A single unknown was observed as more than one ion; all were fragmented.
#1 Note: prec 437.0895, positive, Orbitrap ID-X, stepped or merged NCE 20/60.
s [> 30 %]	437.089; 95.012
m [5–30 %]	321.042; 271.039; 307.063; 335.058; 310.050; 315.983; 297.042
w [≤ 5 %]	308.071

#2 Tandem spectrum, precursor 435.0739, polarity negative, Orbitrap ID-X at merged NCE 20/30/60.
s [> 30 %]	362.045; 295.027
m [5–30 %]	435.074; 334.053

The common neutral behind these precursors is 436.0822 from 437.0895 as [M+H]+; 436.0812 from 435.0739 as [M-H]-.
1. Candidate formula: C23H17ClN2O5
2. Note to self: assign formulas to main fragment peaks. from the [M+H]+ precursor, 335.058 C19H12ClN2O2+, 321.042 C18H10ClN2O2+, 310.050 C20H8NO3+, 271.039 C18H7O3+, 95.012 C5H3O2+
3. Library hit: METHYL 2-{[2-(3-CHLOROPHENYL)-6-(FURAN-2-AMIDO)QUINOLIN-4-YL]OXY}ACETATE
4. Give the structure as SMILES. COC(=O)COc1cc(-c2cccc(Cl)c2)nc2ccc(NC(=O)c3ccco3)cc12
